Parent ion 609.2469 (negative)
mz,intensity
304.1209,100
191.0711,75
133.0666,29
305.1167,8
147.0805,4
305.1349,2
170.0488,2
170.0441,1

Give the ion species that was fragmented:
[2M-H]-
Molecule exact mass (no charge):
305.1263
Composition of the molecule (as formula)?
C16H19NO5
What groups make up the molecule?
carboxylic acid; amide; benzene ring; morpholine
Translate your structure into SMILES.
C(=O)(COc1ccc2c(c1)CCC2)N1CCOCC1C(=O)O
Which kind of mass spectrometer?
Bruker timsTOF Pro 2
CE:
stepped 20/40/60 eV
Collision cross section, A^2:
236.4
